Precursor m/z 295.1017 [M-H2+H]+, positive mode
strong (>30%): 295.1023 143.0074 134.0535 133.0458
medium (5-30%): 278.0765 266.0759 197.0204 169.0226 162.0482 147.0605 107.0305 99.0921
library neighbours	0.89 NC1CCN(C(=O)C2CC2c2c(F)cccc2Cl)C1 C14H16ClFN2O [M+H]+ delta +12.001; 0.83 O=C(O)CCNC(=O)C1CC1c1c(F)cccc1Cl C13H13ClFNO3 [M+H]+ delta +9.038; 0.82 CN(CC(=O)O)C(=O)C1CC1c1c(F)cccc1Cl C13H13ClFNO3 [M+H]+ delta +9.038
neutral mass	296.1092
formula	C15H18ClFN2O
precursor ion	C15H17ClFN2O+
smiles	CN(C(=O)C1CC1c1c(F)cccc1Cl)C1CCNC1
instrument	Bruker timsTOF Pro 2
collision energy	stepped 20/40/60 eV
ccs	161.9
